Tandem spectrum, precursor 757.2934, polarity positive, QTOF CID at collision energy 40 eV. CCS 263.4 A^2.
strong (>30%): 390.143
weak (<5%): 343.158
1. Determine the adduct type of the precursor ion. [2M+Na]+
2. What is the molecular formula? C20H21N3O4
